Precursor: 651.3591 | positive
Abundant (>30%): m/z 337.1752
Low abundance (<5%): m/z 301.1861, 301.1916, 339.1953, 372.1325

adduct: [2M+Na]+
formula: C16H22N6O
instrument: Bruker timsTOF Pro 2
collision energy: 20 eV
ccs: 253.8
